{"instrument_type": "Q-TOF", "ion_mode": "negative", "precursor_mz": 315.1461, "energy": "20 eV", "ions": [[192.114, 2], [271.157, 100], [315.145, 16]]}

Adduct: [M-H]-
Neutral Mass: 316.1535
Formula: C16H20N4O3
Precursor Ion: C16H19N4O3-
Name: 6-{[1-(1,3,5-trimethyl-1H-pyrazol-4-yl)propan-2-yl]carbamoyl}pyridine-2-carboxylic acid
Smiles: Cc1nn(C)c(C)c1CC(C)NC(=O)c1cccc(C(=O)O)n1
